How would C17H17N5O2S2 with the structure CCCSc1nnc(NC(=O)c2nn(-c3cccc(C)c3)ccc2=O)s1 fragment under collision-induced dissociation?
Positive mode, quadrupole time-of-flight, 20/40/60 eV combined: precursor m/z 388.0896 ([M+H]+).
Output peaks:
[
103.0547 3
115.0421 3
130.0660 10
142.0534 37 (C9H6N2+)
155.0612 3 (C10H7N2+)
156.0685 2 (C10H8N2+)
185.0723 90 (C11H9N2O+)
187.0877 2 (C11H11N2O+)
213.0670 23 (C12H9N2O2+)
346.0445 3 (C14H12N5O2S2+)
388.0917 100 (C17H18N5O2S2+)
]
